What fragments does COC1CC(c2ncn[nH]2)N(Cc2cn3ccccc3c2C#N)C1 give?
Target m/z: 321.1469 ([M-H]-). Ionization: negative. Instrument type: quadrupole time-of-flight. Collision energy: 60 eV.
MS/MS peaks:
>30%: 81.0339 [C5H5O-]	133.0533 [C6H5N4-]	141.0459 [C9H5N2-]
5-30%: 94.0409 [C4H4N3-]	118.0412 [C6H4N3-]	120.0574 [C6H6N3-]	145.0505 [C7H5N4-]
<5%: 108.0575 [C5H6N3-]
